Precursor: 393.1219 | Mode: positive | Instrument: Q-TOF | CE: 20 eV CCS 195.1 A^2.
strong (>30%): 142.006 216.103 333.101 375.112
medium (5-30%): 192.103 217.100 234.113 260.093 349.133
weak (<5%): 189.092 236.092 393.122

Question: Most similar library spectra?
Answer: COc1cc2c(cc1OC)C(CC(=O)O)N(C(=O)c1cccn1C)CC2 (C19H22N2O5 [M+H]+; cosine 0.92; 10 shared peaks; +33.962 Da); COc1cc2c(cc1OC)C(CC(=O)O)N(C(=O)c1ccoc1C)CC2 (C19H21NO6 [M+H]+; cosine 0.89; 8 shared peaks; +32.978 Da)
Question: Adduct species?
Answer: [M+H]+
Question: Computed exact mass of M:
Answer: 392.1139
Question: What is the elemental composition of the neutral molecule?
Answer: C19H21ClN2O5
Question: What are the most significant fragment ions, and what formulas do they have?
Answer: 333.101 C17H18ClN2O3+, 216.103 C13H14NO2+, 142.006 C6H5ClNO+
Question: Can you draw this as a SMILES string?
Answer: C(C(=O)O)C1c2cc(OC)c(OC)cc2CCN1C(=O)c1cc(Cl)cn1C
Question: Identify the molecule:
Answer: 2-[2-(4-chloro-1-methyl-1H-pyrrole-2-carbonyl)-6,7-dimethoxy-1,2,3,4-tetrahydroisoquinolin-1-yl]acetic acid
